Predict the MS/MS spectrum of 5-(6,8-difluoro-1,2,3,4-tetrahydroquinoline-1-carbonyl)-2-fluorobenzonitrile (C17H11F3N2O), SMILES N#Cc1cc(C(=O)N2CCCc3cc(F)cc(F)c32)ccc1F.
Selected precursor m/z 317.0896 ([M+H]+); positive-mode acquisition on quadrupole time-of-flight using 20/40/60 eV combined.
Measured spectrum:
<pre>
148.0202: 1000 C8H3FNO+
317.0908: 828 C17H12F3N2O+
120.0250: 354
148.0320: 186 C9H5FO+
100.0189: 129
150.0721: 75
135.0485: 48
134.0408: 38
</pre>
CCS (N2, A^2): 167.8
